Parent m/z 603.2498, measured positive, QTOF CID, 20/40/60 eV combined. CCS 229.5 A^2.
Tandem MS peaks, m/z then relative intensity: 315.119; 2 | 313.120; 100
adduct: [2M+Na]+
formula: C12H22N2O4S
